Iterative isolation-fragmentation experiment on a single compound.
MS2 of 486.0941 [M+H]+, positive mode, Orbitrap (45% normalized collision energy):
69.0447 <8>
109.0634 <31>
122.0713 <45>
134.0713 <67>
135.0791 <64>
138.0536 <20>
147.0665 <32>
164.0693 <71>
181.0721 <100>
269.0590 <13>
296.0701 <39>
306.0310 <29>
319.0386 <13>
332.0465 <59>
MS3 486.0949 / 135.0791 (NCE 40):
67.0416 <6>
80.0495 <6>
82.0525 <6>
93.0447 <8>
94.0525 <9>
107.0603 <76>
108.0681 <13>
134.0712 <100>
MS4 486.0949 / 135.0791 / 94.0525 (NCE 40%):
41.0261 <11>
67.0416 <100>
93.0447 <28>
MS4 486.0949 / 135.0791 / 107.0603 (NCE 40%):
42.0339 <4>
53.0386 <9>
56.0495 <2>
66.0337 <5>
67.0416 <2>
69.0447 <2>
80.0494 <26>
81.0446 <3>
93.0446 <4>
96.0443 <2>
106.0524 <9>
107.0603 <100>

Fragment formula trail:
C20H18Cl2N9O2+, minus C13H9Cl2N6O2 gives C7H9N3+, minus C2H3N gives C5H6N2+
C20H18Cl2N9O2+, minus C13H9Cl2N6O2 gives C7H9N3+, minus CH2N gives C6H7N2+
MolecularFormula: C20H17Cl2N9O2
Compound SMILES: Nc1nc(NCCNc2ncc(-n3ccnc3)c(-c3ccc(Cl)cc3Cl)n2)ccc1[N+](=O)[O-]
